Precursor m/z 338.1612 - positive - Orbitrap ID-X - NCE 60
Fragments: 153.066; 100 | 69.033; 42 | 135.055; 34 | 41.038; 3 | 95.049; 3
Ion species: [M+H]+. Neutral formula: C18H19N5O2. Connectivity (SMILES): CC(Cc1nc(-c2ccccc2)no1)NC(=O)c1n[nH]c2c1CCC2.
